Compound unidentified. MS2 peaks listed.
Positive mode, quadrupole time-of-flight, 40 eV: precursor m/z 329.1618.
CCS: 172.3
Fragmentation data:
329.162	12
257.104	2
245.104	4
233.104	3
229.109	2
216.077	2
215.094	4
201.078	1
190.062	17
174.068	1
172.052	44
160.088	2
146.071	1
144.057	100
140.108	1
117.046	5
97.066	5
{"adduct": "[M+H]+", "formula": "C17H20N4O3", "smiles": "O=C(c1ccnc(-c2ncc[nH]2)c1)N1CCOC(C2CCCO2)C1"}
